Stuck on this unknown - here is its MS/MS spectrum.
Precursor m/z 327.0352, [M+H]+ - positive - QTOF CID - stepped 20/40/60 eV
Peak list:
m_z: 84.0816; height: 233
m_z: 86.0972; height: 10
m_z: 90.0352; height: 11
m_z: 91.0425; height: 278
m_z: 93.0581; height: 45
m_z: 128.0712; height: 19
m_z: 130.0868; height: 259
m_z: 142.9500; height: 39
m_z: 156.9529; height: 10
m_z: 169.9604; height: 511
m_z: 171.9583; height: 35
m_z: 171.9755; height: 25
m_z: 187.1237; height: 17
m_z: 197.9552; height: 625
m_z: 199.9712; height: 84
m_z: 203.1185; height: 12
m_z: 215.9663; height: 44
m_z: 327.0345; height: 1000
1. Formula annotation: C13H15BrN2O3
2. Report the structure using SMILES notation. C1CCC(C(=O)O)N(C(=O)c2cncc(Br)c2C)C1
